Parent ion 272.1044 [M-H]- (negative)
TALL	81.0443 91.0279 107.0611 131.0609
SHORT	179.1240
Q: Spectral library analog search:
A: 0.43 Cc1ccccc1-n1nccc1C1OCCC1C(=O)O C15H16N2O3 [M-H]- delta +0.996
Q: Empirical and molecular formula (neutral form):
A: C14H15N3O3
Q: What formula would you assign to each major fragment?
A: 81.0443 C4H5N2-
Q: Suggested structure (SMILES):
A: CCC(=O)Nc1cccc(-n2ncc(C(=O)O)c2C)c1
Q: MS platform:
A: Bruker timsTOF Pro 2
Q: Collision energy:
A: 60 eV
Q: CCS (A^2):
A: 184.8
